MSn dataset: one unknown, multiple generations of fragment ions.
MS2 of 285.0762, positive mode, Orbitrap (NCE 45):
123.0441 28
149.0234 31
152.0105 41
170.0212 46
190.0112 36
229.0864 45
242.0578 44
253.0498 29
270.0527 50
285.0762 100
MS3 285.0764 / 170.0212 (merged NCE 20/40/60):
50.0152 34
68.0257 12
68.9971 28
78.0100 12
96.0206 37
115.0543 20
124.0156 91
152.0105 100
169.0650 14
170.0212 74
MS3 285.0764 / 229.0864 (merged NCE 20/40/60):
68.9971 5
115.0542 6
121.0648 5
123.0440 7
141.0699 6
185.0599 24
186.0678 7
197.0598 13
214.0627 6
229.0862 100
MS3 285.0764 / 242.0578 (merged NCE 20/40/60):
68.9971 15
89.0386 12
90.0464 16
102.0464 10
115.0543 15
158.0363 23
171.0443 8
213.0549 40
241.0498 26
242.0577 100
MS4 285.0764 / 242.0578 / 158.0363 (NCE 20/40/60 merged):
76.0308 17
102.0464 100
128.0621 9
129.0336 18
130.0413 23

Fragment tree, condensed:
C16H13O5+, minus C2O2 gives C14H13O3+
C16H13O5+, minus C2H3O gives C14H10O4+
- which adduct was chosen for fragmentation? [M+H]+
- Write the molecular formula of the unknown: C16H12O5
- Give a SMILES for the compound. COc1ccc(-c2coc3cc(O)cc(O)c3c2=O)cc1
- Which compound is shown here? biochanin A
- Producer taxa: Trifolium pratense, Trifolium repens, Cicer arietinum, Virola surinamensis and others
